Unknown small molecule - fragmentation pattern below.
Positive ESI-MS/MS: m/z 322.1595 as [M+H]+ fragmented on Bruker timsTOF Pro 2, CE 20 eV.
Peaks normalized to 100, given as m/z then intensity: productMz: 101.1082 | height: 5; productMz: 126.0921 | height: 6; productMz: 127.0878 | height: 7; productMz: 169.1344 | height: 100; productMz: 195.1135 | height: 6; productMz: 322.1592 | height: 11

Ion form [M+H]+; neutral M computed as 322.1595 - 1.0073 = 321.1522.
Taking C16H23N3O2S from the 33 candidates at 10 ppm (+3.5 ppm error, RDBE 7).
Top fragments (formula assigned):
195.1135 C10H15N2O2+, loss of C6H9NS
169.1344 C9H17N2O+, loss of C7H7NOS
127.0878 C6H11N2O+, loss of C10H13NOS
126.0921 C7H12NO+, loss of C9H12N2OS
101.1082 C5H13N2+, loss of C11H11NO2S
Which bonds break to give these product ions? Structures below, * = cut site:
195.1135 *C(=O)N1CCCN(C(=O)C2CC2)CC1
169.1344 *N1CCCN(C(=O)C2CC2)CC1
101.1082 *N1CCCN(*)CC1
Compound: O=C(NCCc1ccsc1)N1CCCN(C(=O)C2CC2)CC1; Formula: C16H23N3O2S
